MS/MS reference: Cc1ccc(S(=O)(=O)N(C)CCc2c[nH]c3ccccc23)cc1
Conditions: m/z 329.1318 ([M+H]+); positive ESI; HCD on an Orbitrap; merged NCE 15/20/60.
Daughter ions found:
144.080 100 C10H10N+
117.069 9
143.073 5 C10H9N+
115.054 2 C9H7+
155.060 2 C10H7N2+
